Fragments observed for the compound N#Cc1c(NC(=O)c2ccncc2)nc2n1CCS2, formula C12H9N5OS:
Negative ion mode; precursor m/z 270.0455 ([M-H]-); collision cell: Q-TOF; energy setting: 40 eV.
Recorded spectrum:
78.0348 = 40; 104.0127 = 637; 106.0043 = 56; 120.0203 = 62; 146.0231 = 265; 146.0359 = 645; 159.0312 = 218; 197.0492 = 32; 210.0432 = 1000; 224.0579 = 372; 242.0143 = 434
Collision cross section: 163.4
